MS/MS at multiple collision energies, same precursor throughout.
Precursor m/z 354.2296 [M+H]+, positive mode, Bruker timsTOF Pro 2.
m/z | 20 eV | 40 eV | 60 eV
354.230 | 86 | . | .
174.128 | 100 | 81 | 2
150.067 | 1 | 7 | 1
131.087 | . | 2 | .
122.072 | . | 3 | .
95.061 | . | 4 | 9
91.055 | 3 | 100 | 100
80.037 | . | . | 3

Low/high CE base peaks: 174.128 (C12H16N+) / 91.055 (C7H7+).
1. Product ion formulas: 174.128 C12H16N+, 91.055 C7H7+
2. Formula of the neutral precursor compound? C20H27N5O
3. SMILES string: c1ccc(CN2CCCC(N(C)C(=O)c3cnc(N(C)C)cn3)C2)cc1
